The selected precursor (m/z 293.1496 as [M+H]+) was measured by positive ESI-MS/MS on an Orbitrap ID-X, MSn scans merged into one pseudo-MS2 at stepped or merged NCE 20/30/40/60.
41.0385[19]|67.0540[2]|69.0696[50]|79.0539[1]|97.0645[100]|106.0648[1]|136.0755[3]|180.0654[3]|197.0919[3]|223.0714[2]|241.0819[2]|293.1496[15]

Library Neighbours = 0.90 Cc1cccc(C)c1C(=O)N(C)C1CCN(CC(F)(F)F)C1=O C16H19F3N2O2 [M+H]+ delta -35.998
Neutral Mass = 292.1423
Formula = C15H20N2O4
Fragments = 197.0919 C9H13N2O3+; 136.0755 C8H10NO+; 97.0645 C6H9O+; 69.0696 C5H9+; 41.0385 C3H5+
Smiles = CCC1(C(=O)N2CCC(c3cc(C(=O)O)on3)CC2)CC1
